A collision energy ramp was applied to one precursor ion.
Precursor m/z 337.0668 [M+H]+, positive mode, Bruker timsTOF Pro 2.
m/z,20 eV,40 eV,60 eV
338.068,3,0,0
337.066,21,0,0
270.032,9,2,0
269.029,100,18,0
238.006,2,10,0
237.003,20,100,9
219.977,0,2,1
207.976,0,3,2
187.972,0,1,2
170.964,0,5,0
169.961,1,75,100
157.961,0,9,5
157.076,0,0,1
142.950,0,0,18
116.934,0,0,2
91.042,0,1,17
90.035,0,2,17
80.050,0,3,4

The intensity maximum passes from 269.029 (C11H14BrN2O+) at low energy to 169.961 (C6H5BrN+) at high energy.
Question: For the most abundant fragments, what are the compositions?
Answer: 269.029 C11H14BrN2O+, 237.003 C10H10BrN2+, 169.961 C6H5BrN+, 91.042 C6H5N+, 90.035 C6H4N+
Question: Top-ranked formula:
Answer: C14H17BrN4O
Question: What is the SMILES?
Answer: COC1CC(c2ncc[nH]2)N(Cc2ccc(Br)cn2)C1
